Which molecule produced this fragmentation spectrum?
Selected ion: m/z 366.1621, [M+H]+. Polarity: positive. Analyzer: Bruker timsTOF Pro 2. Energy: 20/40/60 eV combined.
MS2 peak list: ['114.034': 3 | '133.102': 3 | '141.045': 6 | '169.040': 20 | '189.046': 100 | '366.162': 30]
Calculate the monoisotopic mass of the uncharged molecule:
365.1540
What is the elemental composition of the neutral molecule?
C21H20FN3O2
Count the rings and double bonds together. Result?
13
Identify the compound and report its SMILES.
CCc1ccc(CCNC(=O)C(=O)Nc2cnc3c(F)cccc3c2)cc1
What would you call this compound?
N-[2-(4-ethylphenyl)ethyl]-N'-(8-fluoroquinolin-3-yl)ethanediamide
